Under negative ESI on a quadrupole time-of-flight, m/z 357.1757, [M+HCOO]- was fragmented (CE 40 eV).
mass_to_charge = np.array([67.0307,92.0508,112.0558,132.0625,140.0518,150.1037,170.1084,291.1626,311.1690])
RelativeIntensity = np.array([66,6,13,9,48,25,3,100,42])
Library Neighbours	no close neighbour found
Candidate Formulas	C13H27F2N2O2P (-1.0 ppm), C15H22F2N4O (+4.3 ppm), C9H25ClN8O2 (-4.5 ppm); 23 CHNOPSFCl formulas within 10 ppm
Formula	C15H22F2N4O
Neutral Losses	CH2O2 (formic acid from the adduct) to 311.1690
Smiles	O=C(NC1CCC(F)(F)CC1)N1CCC(n2ccnc2)CC1
